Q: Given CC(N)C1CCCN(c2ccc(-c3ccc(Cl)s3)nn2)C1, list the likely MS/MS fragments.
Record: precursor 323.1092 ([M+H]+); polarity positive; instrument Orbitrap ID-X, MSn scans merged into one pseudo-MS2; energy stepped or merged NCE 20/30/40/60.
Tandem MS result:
strong (>30%): 238.0201 306.0828 323.1095
medium (5-30%): 66.0338 67.0542 194.9778 211.0093 224.0045
